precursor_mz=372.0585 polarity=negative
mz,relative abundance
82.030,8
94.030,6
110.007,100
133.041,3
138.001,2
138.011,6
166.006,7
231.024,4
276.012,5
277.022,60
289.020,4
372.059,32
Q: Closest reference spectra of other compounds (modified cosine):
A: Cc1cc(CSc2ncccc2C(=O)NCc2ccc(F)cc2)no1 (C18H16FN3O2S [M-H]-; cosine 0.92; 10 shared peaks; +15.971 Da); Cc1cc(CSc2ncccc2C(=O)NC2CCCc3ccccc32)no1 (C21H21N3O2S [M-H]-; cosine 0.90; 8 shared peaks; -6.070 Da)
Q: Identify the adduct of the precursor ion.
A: [M-H]-
Q: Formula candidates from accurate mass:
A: C15H11N5O7 (-0.2 ppm), C18H16ClN3O2S (+1.6 ppm), C14H9F2N9S (-3.2 ppm), C12H21ClNO8P (-9.5 ppm); 146 CHNOPSFCl formulas within 10 ppm
Q: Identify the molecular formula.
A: C18H16ClN3O2S
Q: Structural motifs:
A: amide; thioether; benzene ring; pyridine; aryl chloride
Q: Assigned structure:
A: Cc1cc(CSc2ncccc2C(=O)NCc2cccc(Cl)c2)no1
Q: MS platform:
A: Bruker timsTOF Pro 2
Q: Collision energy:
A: 20/40/60 eV combined
Q: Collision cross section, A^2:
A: 191.7
